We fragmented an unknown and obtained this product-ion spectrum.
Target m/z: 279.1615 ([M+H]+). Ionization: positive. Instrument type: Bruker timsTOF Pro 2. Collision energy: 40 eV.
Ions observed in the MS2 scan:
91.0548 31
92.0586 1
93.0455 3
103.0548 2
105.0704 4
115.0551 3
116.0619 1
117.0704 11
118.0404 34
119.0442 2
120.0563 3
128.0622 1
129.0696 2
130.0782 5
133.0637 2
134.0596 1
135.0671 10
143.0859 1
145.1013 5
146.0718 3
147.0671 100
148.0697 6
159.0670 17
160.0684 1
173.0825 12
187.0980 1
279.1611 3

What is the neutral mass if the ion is [M+H]+? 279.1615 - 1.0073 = 278.1542 Da.
The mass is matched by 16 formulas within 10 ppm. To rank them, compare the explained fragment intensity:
C14H19FN4O -0.2 ppm, 93%
C17H18N4 +3.9 ppm, 93%
C14H22N4S -8.2 ppm, 93%
Tie-break: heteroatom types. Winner C17H18N4 (+3.9 ppm, RDBE 11); runner-up C14H22N4S needs more element kinds.
Identify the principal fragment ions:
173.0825 C9H9N4+, loss of C8H10
159.0670 C8H7N4+, loss of C9H12
147.0671 C7H7N4+, loss of C10H12
135.0671 C6H7N4+, loss of C11H12
118.0404 C6H4N3+, loss of C11H15N
117.0704 C9H9+, loss of C8H10N4
91.0548 C7H7+, loss of C10H12N4
Here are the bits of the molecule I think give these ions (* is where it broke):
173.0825 *C1(*)CN(c2ncnc3[nH]ccc23)C1
159.0670 *CN(C*)c1ncnc2[nH]ccc12
135.0671 *N(*)c1ncnc2[nH]ccc12
118.0404 *c1ncnc2[nH]ccc12
Output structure CCC1(c2ccccc2)CN(c2ncnc3[nH]ccc23)C1, formula C17H18N4.
